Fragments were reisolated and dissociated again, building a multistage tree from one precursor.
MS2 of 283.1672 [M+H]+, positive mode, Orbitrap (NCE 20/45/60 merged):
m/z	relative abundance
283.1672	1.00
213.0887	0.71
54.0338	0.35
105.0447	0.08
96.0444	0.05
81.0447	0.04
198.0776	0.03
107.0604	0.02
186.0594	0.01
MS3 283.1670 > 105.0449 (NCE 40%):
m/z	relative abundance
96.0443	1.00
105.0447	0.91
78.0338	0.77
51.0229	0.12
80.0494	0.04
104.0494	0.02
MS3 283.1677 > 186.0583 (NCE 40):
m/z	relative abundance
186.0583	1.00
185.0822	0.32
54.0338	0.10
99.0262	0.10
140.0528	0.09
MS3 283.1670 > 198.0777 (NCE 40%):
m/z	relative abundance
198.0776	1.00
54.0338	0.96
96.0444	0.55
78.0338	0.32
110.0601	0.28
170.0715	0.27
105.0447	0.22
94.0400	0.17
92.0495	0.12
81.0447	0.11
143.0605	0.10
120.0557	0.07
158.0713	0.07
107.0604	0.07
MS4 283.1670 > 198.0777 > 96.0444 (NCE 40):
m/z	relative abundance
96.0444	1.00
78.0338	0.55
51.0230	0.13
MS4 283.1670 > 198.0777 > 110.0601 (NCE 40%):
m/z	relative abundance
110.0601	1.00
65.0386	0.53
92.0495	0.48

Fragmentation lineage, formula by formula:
C15H19N6+ -(C5H11N)-> C10H8N5+
Q: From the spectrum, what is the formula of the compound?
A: C15H18N6
Q: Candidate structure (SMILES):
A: CCC(CC)Nc1ccc2nnc(-c3ccccn3)n2n1
